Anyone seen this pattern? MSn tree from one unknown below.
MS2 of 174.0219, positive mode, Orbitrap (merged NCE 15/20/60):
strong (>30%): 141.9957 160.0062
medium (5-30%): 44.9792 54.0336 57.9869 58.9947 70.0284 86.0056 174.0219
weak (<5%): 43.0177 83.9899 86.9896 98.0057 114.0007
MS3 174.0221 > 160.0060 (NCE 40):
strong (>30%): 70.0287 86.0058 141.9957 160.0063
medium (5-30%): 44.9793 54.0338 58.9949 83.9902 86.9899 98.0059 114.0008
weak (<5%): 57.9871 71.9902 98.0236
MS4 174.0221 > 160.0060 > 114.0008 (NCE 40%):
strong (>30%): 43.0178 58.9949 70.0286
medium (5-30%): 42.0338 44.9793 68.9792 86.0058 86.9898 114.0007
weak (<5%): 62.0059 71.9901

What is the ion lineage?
C6H8NO3S+ -(CH2)-> C5H6NO3S+ -(CH2O2)-> C4H4NOS+
{"adduct": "[M+H]+", "formula": "C6H7NO3S", "smiles": "COCc1ncc(C(=O)O)s1"}
